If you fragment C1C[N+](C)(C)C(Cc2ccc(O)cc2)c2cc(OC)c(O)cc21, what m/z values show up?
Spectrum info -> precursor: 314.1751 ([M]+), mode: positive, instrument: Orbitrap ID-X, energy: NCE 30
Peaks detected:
mzs <- c(58.0650, 107.0489, 121.0647, 137.0595, 143.0488, 145.0645, 175.0753, 237.0910, 269.1171, 271.1327, 314.1749)
intensities <- c(100, 31, 3, 5, 3, 5, 10, 10, 31, 5, 67)
ann <- c("C3H8N+", "C7H7O+", "C8H9O+", "C8H9O2+", "C10H7O+", "C10H9O+", "C11H11O2+", "C16H13O2+", "C17H17O3+", "C17H19O3+", "C19H24NO3+")
